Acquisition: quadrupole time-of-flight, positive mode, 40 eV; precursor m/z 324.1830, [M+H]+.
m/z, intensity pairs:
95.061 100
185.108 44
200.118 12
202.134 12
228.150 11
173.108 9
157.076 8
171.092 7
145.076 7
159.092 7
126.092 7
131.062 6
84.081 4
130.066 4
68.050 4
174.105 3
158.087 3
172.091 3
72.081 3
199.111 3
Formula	C18H21N5O
Precursor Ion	C18H22N5O+
Smiles	CC(C(=O)N1CCCN(c2ccccc2C#N)CC1)n1cccn1
Name	2-{4-[2-(1H-pyrazol-1-yl)propanoyl]-1,4-diazepan-1-yl}benzonitrile
